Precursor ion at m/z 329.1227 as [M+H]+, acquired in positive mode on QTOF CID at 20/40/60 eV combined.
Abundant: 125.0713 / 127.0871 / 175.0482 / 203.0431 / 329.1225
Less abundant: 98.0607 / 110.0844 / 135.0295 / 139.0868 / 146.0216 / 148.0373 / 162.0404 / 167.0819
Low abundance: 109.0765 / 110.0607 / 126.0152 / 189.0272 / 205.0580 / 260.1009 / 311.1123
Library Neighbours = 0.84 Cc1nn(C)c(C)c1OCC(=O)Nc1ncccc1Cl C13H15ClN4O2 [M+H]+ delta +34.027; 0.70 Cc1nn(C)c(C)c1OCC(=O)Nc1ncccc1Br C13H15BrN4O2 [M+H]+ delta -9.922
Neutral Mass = 328.1147
Formula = C14H15F3N4O2
Rdbe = 8
Smiles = Cc1nn(C)c(C)c1OCC(=O)Nc1cc(C(F)(F)F)ccn1
